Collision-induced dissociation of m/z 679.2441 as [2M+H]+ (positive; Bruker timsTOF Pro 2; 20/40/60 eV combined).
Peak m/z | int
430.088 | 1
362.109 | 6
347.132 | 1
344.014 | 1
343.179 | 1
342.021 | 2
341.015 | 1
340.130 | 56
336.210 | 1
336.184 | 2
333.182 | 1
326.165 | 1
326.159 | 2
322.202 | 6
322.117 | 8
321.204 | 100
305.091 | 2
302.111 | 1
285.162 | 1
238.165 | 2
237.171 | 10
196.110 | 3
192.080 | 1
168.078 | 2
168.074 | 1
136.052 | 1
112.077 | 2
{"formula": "C16H16F3N3O2", "smiles": "Cc1cc(C(=O)N2CC(O)CC2c2ccccc2C(F)(F)F)[nH]n1"}
